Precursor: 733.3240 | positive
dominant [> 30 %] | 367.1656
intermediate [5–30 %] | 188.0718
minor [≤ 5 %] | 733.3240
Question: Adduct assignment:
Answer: [2M+H]+
Question: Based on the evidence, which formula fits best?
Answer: C21H22N2O4
Question: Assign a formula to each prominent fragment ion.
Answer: 367.1656 C21H23N2O4+; 188.0718 C11H10NO2+
Question: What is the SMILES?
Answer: CC(=O)N1CCc2cc(C(=O)N(CCc3ccccc3)CC(=O)O)ccc21
Question: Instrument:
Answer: Bruker timsTOF Pro 2
Question: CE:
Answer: 20 eV
Question: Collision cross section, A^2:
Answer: 261.9
